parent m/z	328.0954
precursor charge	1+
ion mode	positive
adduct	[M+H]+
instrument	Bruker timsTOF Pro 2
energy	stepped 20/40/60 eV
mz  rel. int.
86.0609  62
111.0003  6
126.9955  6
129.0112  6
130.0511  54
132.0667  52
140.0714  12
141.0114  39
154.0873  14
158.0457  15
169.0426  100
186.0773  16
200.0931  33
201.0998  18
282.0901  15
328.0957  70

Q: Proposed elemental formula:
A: C15H18ClNO5
Q: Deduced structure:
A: CCC(Oc1ccccc1Cl)C(=O)N1CCOC(C(=O)O)C1
